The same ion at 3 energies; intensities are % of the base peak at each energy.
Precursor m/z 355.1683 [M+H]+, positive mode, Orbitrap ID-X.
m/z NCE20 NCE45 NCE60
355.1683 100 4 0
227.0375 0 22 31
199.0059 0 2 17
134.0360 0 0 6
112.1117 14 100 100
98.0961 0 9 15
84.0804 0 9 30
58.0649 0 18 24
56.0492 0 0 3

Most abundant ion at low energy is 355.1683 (C17H27N2O4S+); at high energy it is 112.1117 (C7H14N+).
FRAGMENTS: 227.0375 C10H11O4S+, 199.0059 C8H7O4S+, 112.1117 C7H14N+, 98.0961 C6H12N+, 84.0804 C5H10N+, 58.0649 C3H8N+
FORMULA: C17H26N2O4S
SMILES: CCN1CCCC1CNC(=O)c1cc(S(=O)(=O)CC)ccc1OC
NAME: Sultopride
